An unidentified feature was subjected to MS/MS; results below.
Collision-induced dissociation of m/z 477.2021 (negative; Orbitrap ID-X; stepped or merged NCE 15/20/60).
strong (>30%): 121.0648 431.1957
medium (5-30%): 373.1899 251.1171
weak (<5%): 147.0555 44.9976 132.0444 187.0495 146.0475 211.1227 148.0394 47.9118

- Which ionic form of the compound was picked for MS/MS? [M+HCOO]-
- Neutral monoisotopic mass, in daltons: 432.2049
- MolecularFormula: C26H28N2O4
- Anyone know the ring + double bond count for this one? 14
- Which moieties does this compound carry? amide; benzene ring
- Identify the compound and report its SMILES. Cc1cccc(C)c1OCC(=O)Nc1cccc(NC(=O)COc2c(C)cccc2C)c1
- Exam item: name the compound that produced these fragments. 2-(2,6-dimethylphenoxy)-N-(3-{[(2,6-dimethylphenoxy)acetyl]amino}phenyl)acetamide
